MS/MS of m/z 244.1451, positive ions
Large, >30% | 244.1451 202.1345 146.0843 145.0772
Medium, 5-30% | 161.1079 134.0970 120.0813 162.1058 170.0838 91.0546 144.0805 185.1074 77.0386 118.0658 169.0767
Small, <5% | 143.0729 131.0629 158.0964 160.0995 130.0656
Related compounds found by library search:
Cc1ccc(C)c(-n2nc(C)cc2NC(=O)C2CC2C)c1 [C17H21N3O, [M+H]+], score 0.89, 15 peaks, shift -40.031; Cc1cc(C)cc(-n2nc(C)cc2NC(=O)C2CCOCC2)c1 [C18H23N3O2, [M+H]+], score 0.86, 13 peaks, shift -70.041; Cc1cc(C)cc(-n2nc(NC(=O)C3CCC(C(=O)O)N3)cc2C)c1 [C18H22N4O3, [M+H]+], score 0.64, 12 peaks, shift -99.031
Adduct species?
[M+H]+
Which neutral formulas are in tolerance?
C6H19ClFN7 (+1.5 ppm), C14H17N3O (+2.7 ppm), C9H17F4N3 (+8.1 ppm); 8 CHNOPSFCl formulas within 10 ppm
Formula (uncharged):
C14H17N3O
Q: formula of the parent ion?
C14H18N3O+
Main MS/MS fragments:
202.1345 C12H16N3+; 185.1074 C12H13N2+; 170.0838 C11H10N2+; 91.0546 C7H7+; 77.0386 C6H5+
Can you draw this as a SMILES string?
CC(=O)Nc1cc(C)nn1-c1ccc(C)cc1C
MS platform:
Bruker timsTOF Pro 2
Collision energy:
stepped 20/40/60 eV
Collision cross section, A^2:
156.4
